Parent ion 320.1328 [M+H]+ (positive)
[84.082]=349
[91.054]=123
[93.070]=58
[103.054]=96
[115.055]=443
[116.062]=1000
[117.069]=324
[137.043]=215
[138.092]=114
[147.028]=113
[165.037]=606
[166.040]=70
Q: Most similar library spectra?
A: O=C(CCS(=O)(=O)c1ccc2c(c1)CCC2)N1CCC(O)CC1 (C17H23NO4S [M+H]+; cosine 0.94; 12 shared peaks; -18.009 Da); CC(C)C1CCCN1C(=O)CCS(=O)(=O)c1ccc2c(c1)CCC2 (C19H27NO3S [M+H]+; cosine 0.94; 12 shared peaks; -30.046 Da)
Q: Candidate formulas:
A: C8H22ClN5O6 (-1.1 ppm), C17H21NO3S (+4.1 ppm), C16H24Cl2FN (-4.6 ppm), C12H25ClF2NO2P (-7.6 ppm); 39 CHNOPSFCl formulas within 10 ppm
Q: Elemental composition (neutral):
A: C17H21NO3S
Q: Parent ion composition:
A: C17H22NO3S+
Q: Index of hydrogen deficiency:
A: 8
Q: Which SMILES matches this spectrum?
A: C1C2CN(C(=O)CCS(=O)(=O)c3ccc4c(c3)CCC4)CC12
Q: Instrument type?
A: Bruker timsTOF Pro 2
Q: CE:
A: 60 eV
